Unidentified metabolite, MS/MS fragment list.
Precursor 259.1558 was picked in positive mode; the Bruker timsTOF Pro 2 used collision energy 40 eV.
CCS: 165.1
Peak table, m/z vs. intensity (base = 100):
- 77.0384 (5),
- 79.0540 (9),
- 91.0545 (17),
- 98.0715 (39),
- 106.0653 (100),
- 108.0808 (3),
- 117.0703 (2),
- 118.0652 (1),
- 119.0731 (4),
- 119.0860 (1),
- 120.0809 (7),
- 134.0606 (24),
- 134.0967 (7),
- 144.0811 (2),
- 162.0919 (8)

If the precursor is [M+H]+, then M = 259.1558 - 1.0073 = 258.1485 Da.
How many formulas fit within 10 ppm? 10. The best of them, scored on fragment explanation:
C14H18N4O +1.8 ppm, 100%
C11H19FN4O2 -2.6 ppm, 84%
C12H23N2O2P -4.6 ppm, 77%
C7H15FN10 +7.8 ppm, 85%
For C14H18N4O, m/z 162.0919 corresponds to C10H12NO+; C7H15FN10 offers no such fragment.
On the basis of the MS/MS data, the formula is C14H18N4O (+1.8 ppm; 8 rings and double bonds).
Which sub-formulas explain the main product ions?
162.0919 C10H12NO+, loss of C4H7N3
134.0606 C8H8NO+, loss of C6H11N3
120.0809 C8H10N+, loss of C6H9N3O
106.0653 C7H8N+, loss of C7H11N3O
98.0715 C4H8N3+, loss of C10H11NO
91.0545 C7H7+, loss of C7H12N4O
79.0540 C6H7+, loss of C8H12N4O
Fragmentation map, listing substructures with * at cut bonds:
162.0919 *CCC(=O)Nc1ccc(C)cc1
134.0606 *C(=O)Nc1ccc(C)cc1
106.0653 *Nc1ccc(C)cc1
98.0715 *n1nc(C)nc1C
Candidate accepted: Cc1ccc(NC(=O)CCn2nc(C)nc2C)cc1, C14H18N4O.
